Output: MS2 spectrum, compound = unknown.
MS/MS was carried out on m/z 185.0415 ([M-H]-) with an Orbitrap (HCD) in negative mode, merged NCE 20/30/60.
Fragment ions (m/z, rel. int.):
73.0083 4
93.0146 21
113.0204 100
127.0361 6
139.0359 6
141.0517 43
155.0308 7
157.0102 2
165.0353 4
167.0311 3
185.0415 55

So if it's [M-H]-, the molecule itself is 185.0415 + 1.0073 = 186.0488 Da.
There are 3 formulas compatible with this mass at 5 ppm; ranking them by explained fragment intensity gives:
C9H8F2O2 -2.5 ppm, 100%
C12H7FO +3.7 ppm, 13%
C4H9ClF2N4 +2.1 ppm, 2%
m/z 113.0204 cannot arise from C12H7FO, but from C9H8F2O2 it is readily C6H3F2-.
The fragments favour C9H8F2O2 (-2.5 ppm; RDBE 5).
Diagnostic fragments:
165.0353 C9H6FO2-, loss of hydrogen fluoride (FH)
141.0517 C8H7F2-, loss of carbon dioxide (CO2)
139.0359 C8H5F2-, loss of formic acid (or H2O + CO) (CH2O2)
127.0361 C7H5F2-, loss of C2H2O2
113.0204 C6H3F2-, loss of C3H4O2
93.0146 C6H2F-, loss of C3H5FO2
73.0083 C6H-, loss of C3H6F2O2
Rough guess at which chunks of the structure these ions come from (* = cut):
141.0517 *CCc1ccc(F)c(F)c1
139.0359 *CCc1ccc(F)c(F)c1
127.0361 *Cc1ccc(F)c(F)c1
113.0204 *c1ccc(F)c(F)c1
We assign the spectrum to 3,4-Difluorohydrocinnamic acid, formula C9H8F2O2, SMILES O=C(O)CCc1ccc(F)c(F)c1.
